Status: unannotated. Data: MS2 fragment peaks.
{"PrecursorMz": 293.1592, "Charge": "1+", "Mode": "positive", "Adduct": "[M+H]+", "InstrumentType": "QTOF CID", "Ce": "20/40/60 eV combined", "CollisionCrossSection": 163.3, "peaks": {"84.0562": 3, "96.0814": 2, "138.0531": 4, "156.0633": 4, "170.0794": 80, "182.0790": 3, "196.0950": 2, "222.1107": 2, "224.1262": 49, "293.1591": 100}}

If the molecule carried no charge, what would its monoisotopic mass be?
292.1511
What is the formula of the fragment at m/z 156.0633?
C5H9F3NO+
Q: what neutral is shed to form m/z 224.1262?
C2H3N3
Molecular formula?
C12H19F3N4O
Double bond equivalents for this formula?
4
Groups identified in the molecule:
alcohol, tertiary amine, piperidine, trifluoromethyl
In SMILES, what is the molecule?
CC(O)(CN1CCCC(Cn2cncn2)C1)C(F)(F)F
